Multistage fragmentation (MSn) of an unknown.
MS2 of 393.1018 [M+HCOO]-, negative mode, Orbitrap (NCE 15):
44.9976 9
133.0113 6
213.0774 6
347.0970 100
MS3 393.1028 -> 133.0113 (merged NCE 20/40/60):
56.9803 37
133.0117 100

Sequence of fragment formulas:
C20H17N4O3S- -(C12H12N4O3)-> C8H5S-
Elemental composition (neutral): C19H16N4OS. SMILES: Cn1cc(-c2ccc(CNC(=O)c3cc4ccccc4s3)cn2)cn1.
